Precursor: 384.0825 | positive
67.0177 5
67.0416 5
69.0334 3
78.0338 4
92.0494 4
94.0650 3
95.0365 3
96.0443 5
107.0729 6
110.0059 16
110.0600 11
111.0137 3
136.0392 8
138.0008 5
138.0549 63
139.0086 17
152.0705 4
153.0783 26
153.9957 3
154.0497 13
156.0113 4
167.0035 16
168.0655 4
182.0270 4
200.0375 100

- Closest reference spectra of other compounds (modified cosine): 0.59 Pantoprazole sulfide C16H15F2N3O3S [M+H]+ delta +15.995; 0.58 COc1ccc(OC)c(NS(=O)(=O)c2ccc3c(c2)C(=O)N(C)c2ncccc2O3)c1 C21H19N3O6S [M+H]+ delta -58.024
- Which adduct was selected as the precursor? [M+H]+
- Formulas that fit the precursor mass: C16H15F2N3O4S (+0.2 ppm), C16H19Cl2N5S (+3.7 ppm), C21H12F3NO3 (-4.4 ppm); 82 CHNOPSFCl formulas within 5 ppm
- Formula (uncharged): C16H15F2N3O4S
- Best-matching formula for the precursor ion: C16H16F2N3O4S+
- Fragment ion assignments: 200.0375 C8H10NO3S+, 153.0783 C8H11NO2+, 138.0549 C7H8NO2+
- Chemotaxonomic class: Benzimidazoles / Sulfinylbenzimidazoles
- Which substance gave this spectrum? pantoprazole
- Structure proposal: COc1ccnc(C[S+]([O-])c2nc3ccc(OC(F)F)cc3[nH]2)c1OC
- Instrument: Orbitrap ID-X, MSn scans merged into one pseudo-MS2
- Energy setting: NCE 15/20/40/60 merged
